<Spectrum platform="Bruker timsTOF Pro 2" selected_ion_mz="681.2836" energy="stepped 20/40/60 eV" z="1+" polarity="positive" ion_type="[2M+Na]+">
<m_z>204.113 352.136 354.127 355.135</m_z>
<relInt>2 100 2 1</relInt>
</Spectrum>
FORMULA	C16H24FNO3S
PRECURSOR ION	C32H48F2N2NaO6S2+
SMILES	CC(C)S(=O)(=O)CC(=O)NC(c1cccc(F)c1)C(C)(C)C
